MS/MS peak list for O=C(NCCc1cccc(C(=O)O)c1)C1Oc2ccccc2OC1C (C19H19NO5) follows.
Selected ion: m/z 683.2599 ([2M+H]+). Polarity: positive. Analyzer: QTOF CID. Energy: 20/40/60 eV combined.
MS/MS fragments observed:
342.1317   0.65
324.1221   1.00
221.0844   0.13
149.0599   0.14
105.0709   0.10
